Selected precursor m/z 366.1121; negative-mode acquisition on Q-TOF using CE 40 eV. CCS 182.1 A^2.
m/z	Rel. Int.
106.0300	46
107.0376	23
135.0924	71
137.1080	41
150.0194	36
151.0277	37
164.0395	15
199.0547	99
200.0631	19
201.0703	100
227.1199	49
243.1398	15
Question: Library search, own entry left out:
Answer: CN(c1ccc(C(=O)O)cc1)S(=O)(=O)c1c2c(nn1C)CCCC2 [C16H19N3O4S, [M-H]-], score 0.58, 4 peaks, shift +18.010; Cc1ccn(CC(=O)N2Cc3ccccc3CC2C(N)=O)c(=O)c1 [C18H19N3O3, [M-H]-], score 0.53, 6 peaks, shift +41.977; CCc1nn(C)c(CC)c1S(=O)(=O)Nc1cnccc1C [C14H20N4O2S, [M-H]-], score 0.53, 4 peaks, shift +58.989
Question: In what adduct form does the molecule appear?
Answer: [M-H]-
Question: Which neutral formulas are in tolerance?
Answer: C11H21F4N3O4S (+1.3 ppm), C16H21N3O5S (-2.2 ppm), C17H19F2N3O2S (+7.6 ppm), C14H24ClFN3O3P (-9.3 ppm); 98 CHNOPSFCl formulas within 10 ppm
Question: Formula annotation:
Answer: C16H21N3O5S
Question: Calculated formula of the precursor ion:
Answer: C16H20N3O5S-
Question: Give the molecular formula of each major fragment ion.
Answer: 201.0703 C8H13N2O2S-; 199.0547 C8H11N2O2S-; 151.0277 C7H5NO3-; 150.0194 C7H4NO3-; 137.1080 C8H13N2-; 135.0924 C8H11N2-; 107.0376 C6H5NO-; 106.0300 C6H4NO-
Question: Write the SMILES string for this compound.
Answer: CCc1nn(C)c(CC)c1S(=O)(=O)Nc1cc(C(=O)O)ccc1OC
